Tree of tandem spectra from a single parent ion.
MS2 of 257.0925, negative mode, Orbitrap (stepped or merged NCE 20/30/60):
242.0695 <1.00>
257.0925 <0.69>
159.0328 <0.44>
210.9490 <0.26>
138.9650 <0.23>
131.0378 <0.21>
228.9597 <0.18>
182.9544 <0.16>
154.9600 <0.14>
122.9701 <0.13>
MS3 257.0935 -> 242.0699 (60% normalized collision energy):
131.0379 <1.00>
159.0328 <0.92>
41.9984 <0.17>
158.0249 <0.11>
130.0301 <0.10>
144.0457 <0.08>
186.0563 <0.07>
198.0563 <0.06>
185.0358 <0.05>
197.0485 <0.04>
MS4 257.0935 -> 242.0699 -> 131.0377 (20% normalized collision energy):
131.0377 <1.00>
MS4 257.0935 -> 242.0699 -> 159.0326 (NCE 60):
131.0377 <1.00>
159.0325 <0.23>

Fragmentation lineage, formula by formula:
C14H13N2O3- -(CH3)-> C13H10N2O3- -(C5H5NO2)-> C8H5NO-
C14H13N2O3- -(CH3)-> C13H10N2O3- -(C4H5NO)-> C9H5NO2-
What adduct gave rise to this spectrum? [M-H]-
Predicted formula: C14H14N2O3
In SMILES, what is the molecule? COc1ccc2[nH]c(=O)c(C(=O)NC3CC3)cc2c1
